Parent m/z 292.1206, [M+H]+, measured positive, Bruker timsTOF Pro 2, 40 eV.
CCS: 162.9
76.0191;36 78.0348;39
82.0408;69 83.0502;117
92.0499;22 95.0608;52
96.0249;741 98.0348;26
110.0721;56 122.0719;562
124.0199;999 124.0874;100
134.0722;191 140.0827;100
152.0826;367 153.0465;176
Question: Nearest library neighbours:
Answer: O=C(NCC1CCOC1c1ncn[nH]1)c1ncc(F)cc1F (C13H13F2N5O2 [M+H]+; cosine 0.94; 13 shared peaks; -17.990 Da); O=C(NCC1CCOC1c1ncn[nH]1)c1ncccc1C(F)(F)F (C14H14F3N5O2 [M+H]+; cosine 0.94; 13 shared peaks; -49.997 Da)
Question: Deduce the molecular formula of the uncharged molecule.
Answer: C13H14FN5O2
Question: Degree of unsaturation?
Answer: 9
Question: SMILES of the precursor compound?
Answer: O=C(NCC1CCOC1c1ncn[nH]1)c1ncccc1F
